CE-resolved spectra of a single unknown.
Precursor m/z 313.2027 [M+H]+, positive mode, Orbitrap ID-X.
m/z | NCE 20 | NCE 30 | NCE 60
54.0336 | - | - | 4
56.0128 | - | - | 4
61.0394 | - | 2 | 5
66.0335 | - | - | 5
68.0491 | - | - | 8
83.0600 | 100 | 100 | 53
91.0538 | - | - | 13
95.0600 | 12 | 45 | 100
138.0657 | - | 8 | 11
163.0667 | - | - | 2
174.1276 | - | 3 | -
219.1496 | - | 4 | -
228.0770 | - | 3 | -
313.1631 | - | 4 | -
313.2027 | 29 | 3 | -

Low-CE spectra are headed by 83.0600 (C4H7N2+); high-CE spectra are headed by 95.0600 (C5H7N2+).
{"fragments": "138.0657 C6H8N3O+; 95.0600 C5H7N2+; 91.0538 C7H7+; 83.0600 C4H7N2+", "formula": "C18H24N4O", "name": "3-[(3-methyl-1H-pyrazol-4-yl)methyl]-1-(4-phenylcyclohexyl)urea", "smiles": "C1CC(NC(=O)NCc2cn[nH]c2C)CCC1c1ccccc1"}
